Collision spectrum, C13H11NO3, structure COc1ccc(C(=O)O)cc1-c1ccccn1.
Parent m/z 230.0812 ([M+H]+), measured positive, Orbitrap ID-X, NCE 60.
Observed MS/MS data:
strong (>30%): 214.0497 [C12H8NO3+]
medium (5-30%): 170.0600 [C11H8NO+] 198.0548 [C12H8NO2+] 215.0576 [C12H9NO3+] 143.0728 [C10H9N+] 117.0572 142.0650 [C10H8N+] 171.0677 [C11H9NO+] 130.0650 187.0626 [C11H9NO2+] 169.0521 [C11H7NO+]
weak (<5%): 168.0444 [C11H6NO+]
